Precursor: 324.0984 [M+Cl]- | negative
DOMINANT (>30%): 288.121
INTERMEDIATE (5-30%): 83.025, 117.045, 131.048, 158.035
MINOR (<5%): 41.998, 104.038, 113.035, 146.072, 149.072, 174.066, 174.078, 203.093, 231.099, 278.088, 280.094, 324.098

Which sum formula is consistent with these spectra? C12H15N7O2. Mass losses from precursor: ClH (hydrogen chloride) to 288.121. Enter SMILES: Cn1nnnc1-c1cccc(NC(=O)CNC(=O)CN)c1. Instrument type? Orbitrap ID-X. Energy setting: NCE 15/20/60 merged.
